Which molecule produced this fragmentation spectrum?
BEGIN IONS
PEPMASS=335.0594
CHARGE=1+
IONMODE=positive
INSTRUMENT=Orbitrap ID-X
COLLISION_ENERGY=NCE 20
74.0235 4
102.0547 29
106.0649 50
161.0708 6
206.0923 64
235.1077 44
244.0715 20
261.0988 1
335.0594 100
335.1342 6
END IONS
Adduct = [M+H]+
Formula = C17H10N4O2S
Smiles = N#Cc1ccsc1C(=O)Nc1ccc2nc(-c3ccco3)[nH]c2c1
